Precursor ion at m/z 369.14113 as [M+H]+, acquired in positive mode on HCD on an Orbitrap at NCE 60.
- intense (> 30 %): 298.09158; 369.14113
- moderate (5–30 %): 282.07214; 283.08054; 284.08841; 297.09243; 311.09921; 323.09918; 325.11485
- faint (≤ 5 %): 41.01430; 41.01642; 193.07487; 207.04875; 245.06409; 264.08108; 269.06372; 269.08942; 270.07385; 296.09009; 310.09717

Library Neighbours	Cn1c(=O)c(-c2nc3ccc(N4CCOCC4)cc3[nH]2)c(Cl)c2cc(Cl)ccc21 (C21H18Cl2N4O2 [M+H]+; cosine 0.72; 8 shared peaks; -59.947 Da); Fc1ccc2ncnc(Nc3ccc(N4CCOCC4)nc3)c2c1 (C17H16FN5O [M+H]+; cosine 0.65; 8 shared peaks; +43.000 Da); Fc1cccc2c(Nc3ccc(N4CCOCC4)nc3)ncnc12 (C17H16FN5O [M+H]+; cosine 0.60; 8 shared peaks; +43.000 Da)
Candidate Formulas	C15H26ClFN2O3S (+0.5 ppm), C21H18F2N2O2 (+0.6 ppm), C8H17F5N8O3 (-1.4 ppm); 51 CHNOPSFCl formulas within 5 ppm
Formula	C21H18F2N2O2
Groups	phenol, aniline nitrogen, benzene ring, pyridine, morpholine, aryl fluoride
Smiles	Oc1c(F)cc(-c2cnccc2-c2ccc(N3CCOCC3)cc2)cc1F
